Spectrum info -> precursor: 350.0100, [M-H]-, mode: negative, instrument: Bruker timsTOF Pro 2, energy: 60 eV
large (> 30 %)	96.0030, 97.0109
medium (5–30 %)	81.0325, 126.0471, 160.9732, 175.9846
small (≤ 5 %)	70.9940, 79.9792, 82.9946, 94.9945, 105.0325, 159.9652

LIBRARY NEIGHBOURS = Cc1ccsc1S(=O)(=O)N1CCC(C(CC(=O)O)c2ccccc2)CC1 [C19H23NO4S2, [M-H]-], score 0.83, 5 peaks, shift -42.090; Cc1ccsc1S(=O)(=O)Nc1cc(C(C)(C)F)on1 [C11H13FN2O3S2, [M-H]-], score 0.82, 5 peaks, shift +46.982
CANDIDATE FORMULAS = C13H9N3O7S (+3.3 ppm), C11H11F2N3O4S2 (+3.9 ppm), C8H16Cl2N3O6P (+5.4 ppm), C14H10FN3O3S2 (+7.2 ppm); 123 CHNOPSFCl formulas within 10 ppm
FORMULA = C11H11F2N3O4S2
GROUPS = carboxylic acid; sulfonamide; thiophene; pyrazole
SMILES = Cc1sc(C(=O)O)cc1S(=O)(=O)Nc1ccn(CC(F)F)n1
